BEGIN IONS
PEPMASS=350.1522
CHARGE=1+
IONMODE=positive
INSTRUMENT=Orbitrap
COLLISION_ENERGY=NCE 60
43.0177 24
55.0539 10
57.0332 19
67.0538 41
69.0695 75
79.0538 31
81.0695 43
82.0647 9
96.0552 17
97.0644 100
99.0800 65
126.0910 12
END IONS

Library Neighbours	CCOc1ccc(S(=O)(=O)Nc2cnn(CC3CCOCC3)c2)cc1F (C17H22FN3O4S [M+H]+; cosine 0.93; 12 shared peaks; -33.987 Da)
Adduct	[M+H]+
Formula	C17H23N3O3S
Smiles	Cc1ccc(C)c(S(=O)(=O)Nc2cnn(CC3CCOCC3)c2)c1
